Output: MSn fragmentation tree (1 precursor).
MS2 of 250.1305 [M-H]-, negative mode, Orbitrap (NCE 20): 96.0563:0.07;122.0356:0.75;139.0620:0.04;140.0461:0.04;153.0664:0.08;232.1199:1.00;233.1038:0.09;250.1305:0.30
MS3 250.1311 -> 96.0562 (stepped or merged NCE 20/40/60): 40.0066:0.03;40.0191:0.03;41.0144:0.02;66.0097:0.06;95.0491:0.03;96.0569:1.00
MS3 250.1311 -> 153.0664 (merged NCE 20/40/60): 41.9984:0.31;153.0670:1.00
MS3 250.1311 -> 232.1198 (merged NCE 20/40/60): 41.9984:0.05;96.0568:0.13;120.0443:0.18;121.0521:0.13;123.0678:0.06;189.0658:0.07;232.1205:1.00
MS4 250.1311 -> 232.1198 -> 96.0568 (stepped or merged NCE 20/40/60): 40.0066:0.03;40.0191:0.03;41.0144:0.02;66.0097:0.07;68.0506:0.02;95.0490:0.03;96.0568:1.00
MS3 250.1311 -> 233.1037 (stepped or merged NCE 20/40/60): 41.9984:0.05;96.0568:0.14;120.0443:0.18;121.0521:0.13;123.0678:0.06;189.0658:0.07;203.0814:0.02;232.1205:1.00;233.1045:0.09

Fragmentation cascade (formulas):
C11H16N5O2- -(C7H10N2O2)-> C4H6N3-
C11H16N5O2- -(C4H7N3)-> C7H9N2O2-
C11H16N5O2- -(H2O)-> C11H14N5O- -(C7H8N2O)-> C4H6N3-
C11H16N5O2- -(H3N)-> C11H13N4O2-
Elemental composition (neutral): C11H17N5O2. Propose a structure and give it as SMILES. C1(C(N)=O)CCCCN1C(=O)Cc1n[nH]c(C)n1.
